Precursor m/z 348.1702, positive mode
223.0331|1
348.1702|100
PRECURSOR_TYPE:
[M+H]+
Determine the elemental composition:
C21H21N3O2
MS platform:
Orbitrap ID-X
Energy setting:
20% (normalized)
